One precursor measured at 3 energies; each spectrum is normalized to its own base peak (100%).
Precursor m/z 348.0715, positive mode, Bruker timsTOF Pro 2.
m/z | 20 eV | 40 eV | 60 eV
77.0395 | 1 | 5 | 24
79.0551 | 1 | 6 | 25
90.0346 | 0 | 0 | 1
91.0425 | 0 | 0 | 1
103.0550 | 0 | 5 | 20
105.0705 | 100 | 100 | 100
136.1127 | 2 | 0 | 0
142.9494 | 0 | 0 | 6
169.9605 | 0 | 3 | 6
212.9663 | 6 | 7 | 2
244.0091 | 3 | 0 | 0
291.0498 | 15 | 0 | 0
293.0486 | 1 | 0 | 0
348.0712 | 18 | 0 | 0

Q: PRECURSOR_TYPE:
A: [M+H]+
Q: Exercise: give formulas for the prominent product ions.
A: 105.0705 C8H9+, 103.0550 C8H7+, 79.0551 C6H7+, 77.0395 C6H5+
Q: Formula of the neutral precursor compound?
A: C16H18BrN3O
Q: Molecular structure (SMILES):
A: Cc1ccc(CN(C)C(=O)Nc2ccc(Br)c(C)n2)cc1
